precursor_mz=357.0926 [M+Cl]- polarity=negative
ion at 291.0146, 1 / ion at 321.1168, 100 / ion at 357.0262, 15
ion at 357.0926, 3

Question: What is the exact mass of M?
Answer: 322.1241
Question: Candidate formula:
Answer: C15H16F2N4O2
Question: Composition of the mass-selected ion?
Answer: C15H16ClF2N4O2-
Question: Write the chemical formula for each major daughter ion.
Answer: 321.1168 C15H15F2N4O2-
Question: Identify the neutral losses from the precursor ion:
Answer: ClH (hydrogen chloride) to 321.1168
Question: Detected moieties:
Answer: amide, benzene ring, pyrazole
Question: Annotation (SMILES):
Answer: CNC(=O)c1ccc(C)c(NC(=O)c2cn(C)nc2C(F)F)c1
Question: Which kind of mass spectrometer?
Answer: Orbitrap ID-X
Question: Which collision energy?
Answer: 15% (normalized)
